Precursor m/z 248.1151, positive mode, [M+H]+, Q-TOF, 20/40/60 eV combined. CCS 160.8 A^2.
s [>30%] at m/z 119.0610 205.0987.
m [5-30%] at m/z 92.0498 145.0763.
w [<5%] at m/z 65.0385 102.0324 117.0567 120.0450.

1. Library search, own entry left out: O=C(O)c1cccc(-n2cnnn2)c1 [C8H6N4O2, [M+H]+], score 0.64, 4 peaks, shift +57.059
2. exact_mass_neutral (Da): 247.1069
3. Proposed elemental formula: C11H13N5O2
4. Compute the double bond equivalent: 8
5. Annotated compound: 2-methoxy-N-[4-(1H-1,2,3,4-tetrazol-5-yl)phenyl]propanamide
6. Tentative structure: COC(C)C(=O)Nc1ccc(-c2nnn[nH]2)cc1
